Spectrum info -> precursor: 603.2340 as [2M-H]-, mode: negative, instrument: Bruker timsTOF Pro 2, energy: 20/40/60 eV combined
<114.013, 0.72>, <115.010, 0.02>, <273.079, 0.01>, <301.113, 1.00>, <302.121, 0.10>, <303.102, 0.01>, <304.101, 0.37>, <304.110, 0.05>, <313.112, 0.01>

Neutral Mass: 302.1201
Formula: C15H18N4OS
Fragments: 301.113 C15H17N4OS-, 114.013 C3H4N3S-
Smiles: n1nc(C)sc1NC(=O)NC(Cc1ccccc1)C1CC1
